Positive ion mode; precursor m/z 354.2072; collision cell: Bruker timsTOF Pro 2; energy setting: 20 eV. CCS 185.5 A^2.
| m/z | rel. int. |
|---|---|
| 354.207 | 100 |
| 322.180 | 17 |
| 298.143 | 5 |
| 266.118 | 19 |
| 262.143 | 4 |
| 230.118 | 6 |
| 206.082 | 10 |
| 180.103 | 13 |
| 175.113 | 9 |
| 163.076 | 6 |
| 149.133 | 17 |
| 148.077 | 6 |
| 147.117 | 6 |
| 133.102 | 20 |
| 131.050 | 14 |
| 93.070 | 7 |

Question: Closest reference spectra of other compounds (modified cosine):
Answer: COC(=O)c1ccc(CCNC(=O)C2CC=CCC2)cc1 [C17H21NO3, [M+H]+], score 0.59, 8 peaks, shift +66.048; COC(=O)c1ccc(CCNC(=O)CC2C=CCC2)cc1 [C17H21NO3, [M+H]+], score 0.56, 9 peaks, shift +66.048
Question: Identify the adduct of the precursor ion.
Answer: [M+H-H2O]+
Question: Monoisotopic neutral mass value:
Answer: 371.2097
Question: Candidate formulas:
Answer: C22H29NO4 (+2.2 ppm), C16H31F2NO6 (-3.9 ppm), C12H33N7O2S2 (-8.7 ppm); 42 CHNOPSFCl formulas within 10 ppm
Question: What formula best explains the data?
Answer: C22H29NO4
Question: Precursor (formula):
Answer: C22H28NO3+
Question: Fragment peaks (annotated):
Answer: 322.180 C21H24NO2+; 180.103 C10H14NO2+; 149.133 C11H17+; 133.102 C10H13+; 131.050 C9H7O+
Question: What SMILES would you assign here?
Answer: COC(=O)c1ccc(CCNC(=O)CC23CC4CC(CC(O)(C4)C2)C3)cc1
